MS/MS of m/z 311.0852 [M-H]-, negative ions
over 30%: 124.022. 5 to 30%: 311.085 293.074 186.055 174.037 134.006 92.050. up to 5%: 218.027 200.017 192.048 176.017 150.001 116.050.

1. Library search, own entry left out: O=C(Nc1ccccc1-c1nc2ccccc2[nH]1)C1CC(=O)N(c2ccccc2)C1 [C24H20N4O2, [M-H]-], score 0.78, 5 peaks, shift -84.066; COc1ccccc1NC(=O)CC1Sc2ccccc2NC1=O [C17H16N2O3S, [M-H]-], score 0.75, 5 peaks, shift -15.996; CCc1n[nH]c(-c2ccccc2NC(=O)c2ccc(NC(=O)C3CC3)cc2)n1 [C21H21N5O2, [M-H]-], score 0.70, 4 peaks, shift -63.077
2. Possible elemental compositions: C15H18FO4P (-0.6 ppm), C9H17F5N2O2S (-2.0 ppm), C17H16N2O2S (-2.5 ppm), C11H18ClF5O2 (+3.0 ppm); 30 CHNOPSFCl formulas within 5 ppm
3. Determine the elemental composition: C17H16N2O2S
4. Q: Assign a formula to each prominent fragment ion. 293.074 C17H13N2OS-; 186.055 C11H8NO2-; 174.037 C10H8NS-; 134.006 C7H4NS-; 124.022 C6H6NS-; 92.050 C6H6N-
5. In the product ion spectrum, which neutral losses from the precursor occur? H2O (water) to 293.074
6. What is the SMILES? O=C(CC1CSc2ccccc2NC1=O)Nc1ccccc1
7. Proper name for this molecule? 2-(4-oxo-2,3,4,5-tetrahydro-1,5-benzothiazepin-3-yl)-N-phenylacetamide
8. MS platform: Orbitrap ID-X
9. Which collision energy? NCE 20/30/60 merged
